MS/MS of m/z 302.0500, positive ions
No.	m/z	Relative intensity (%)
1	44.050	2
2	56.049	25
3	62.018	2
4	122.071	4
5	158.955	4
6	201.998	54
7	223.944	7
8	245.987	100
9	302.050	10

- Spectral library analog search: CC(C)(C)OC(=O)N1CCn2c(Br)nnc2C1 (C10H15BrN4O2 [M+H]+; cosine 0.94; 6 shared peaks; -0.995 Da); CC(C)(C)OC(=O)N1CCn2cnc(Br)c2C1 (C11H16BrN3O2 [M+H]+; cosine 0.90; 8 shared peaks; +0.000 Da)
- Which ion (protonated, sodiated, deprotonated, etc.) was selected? [M+H]+
- Molecular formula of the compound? C11H16BrN3O2
- Ion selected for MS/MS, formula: C11H17BrN3O2+
- Major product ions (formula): 245.987 C7H9BrN3O2+; 201.998 C6H9BrN3+; 158.955 C4H4BrN2+; 122.071 C6H8N3+; 56.049 C3H6N+
- Structural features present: carbamate, imidazole, aryl bromide
- Translate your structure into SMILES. CC(C)(C)OC(=O)N1CCn2c(Br)cnc2C1
- Instrument: Orbitrap ID-X
- CE: stepped or merged NCE 15/20/60
